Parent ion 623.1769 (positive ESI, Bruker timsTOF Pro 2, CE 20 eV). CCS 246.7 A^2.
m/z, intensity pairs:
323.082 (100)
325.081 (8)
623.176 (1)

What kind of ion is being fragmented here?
[2M+Na]+
Mass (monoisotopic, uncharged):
300.0932
What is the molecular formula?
C16H16N2O2S
For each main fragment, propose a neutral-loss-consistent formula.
323.082 C16H16N2NaO2S+
